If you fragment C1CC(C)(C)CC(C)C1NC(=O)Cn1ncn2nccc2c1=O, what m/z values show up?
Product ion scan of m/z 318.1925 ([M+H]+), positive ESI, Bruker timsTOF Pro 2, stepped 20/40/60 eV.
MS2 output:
69.070 9 C5H9+
83.086 6 C6H11+
95.025 38
125.133 5 C9H17+
142.160 13 C9H20N+
149.047 100 C6H5N4O+
177.042 66 C7H5N4O2+
194.068 15 C7H8N5O2+
318.193 24 C16H24N5O2+
